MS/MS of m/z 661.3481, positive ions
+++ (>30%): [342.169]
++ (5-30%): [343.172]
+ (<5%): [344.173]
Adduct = [2M+Na]+
Formula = C18H25NO4
Fragments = 342.169 C18H25NNaO4+
Instrument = Bruker timsTOF Pro 2
Collision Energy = 40 eV
Ccs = 250.9
